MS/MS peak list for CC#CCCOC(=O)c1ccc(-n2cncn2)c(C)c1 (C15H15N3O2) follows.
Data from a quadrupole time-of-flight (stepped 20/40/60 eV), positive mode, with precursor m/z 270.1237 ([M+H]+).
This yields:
{"peakList": [[77.0393,9,"C6H5+"],[79.0548,3],[91.0549,4,"C7H7+"],[106.0663,3],[107.0501,9,"C7H7O+"],[118.0593,6],[131.0620,5],[133.0771,7],[135.0453,5,"C8H7O2+"],[159.0707,5],[204.0775,100,"C10H10N3O2+"],[270.1245,95,"C15H16N3O2+"]]}
